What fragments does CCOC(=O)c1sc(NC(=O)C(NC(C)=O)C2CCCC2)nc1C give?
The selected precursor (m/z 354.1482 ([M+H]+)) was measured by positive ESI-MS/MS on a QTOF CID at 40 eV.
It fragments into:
81.0704	5
98.0969	40
115.0329	4
140.1074	14
159.0227	100
187.0537	35
211.0538	2
